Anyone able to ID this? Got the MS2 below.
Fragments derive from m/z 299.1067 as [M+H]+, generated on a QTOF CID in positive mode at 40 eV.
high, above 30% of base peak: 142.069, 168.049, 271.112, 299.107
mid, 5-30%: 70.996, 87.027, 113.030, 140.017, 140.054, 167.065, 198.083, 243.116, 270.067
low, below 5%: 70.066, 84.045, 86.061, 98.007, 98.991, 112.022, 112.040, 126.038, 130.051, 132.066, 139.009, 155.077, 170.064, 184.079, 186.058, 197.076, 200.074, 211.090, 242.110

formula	C13H18N2O4S
groups	carboxylic acid; amide; morpholine; thiazole
smiles	CCCc1nc(C)c(C(=O)N2CCOC(C(=O)O)C2)s1
